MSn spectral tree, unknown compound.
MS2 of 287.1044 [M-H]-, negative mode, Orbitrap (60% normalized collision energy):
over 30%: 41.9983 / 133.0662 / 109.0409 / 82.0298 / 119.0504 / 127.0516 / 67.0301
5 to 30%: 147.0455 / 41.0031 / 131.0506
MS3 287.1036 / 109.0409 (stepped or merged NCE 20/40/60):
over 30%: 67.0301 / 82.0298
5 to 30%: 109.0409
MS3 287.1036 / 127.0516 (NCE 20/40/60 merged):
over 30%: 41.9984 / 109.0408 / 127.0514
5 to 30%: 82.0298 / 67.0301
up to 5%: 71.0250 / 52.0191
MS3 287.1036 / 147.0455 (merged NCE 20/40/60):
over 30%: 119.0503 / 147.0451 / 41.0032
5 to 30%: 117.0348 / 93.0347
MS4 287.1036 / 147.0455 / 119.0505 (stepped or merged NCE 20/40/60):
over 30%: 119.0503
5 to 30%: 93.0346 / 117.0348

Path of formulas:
C15H15N2O4-, minus C10H10O3 gives C5H5N2O-
C15H15N2O4-, minus C10H8O2 gives C5H7N2O2-
C15H15N2O4-, minus C6H8N2O2 gives C9H7O2-, minus CO gives C8H7O-
formula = C15H16N2O4
smiles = O=C1CCC(NC(=O)C2COc3ccccc3C2)C(=O)N1
